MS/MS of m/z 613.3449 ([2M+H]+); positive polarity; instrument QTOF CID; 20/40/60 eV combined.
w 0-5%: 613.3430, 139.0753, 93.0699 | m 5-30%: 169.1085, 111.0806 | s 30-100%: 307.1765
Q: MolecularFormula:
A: C15H22N4O3
Q: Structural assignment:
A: CC1(C(=O)N2CCCC(c3nc(=O)[nH][nH]3)C2)CC2CCC1O2
